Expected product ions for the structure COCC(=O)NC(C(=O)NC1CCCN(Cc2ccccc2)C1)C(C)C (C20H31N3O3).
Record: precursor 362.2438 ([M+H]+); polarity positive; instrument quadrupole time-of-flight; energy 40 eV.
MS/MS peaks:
82.065 (25, C5H8N+), 84.081 (180, C5H10N+), 86.096 (21, C5H12N+), 91.055 (999, C7H7+), 99.092 (24, C5H11N2+), 112.076 (39, C6H10NO+), 116.108 (52, C6H14NO+), 144.103 (357, C7H14NO2+), 174.128 (862, C12H16N+), 191.155 (31, C12H19N2+), 255.170 (28, C13H23N2O3+), 362.244 (27, C20H32N3O3+)
Ion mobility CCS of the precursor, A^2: 196.6
